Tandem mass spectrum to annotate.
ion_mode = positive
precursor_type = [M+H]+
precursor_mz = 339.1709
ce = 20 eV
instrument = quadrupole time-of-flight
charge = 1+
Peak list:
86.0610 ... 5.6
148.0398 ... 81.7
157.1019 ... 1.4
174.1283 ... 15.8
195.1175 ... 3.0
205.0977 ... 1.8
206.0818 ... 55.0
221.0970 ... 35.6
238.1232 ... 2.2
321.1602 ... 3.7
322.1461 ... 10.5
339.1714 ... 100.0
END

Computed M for [M+H]+: 339.1709 - 1.0073 = 338.1636
44 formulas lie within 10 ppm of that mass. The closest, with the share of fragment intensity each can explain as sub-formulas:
C17H23FN2O4 -1.7 ppm, 77%
C20H22N2O3 +1.7 ppm, 97%
C14H23N6O2P +4.8 ppm, 67%
C17H26N2O3S -8.3 ppm, 72%
Best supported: C20H22N2O3, mass error +1.7 ppm, RDBE 11.
Explained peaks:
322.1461 C20H20NO3+, loss of ammonia (H3N)
321.1602 C20H21N2O2+, loss of water (H2O)
221.0970 C16H13O+, loss of C4H10N2O2
206.0818 C11H12NO3+, loss of C9H11N
174.1283 C12H16N+, loss of C8H7NO3
148.0398 C8H6NO2+, loss of C12H17NO
86.0610 C4H8NO+, loss of C16H15NO2
Fragment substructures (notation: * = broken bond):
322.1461 *C(=O)c1ccc(C(=O)N2CC(c3ccccc3C)OCC2C)cc1
321.1602 *CC(C)N(CC(*)c1ccccc1C)C(=O)c1ccc(C(N)=O)cc1
148.0398 *C(=O)c1ccc(C(N)=O)cc1
Result: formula C20H22N2O3, SMILES c1(C(=O)N2CC(c3ccccc3C)OCC2C)ccc(C(N)=O)cc1
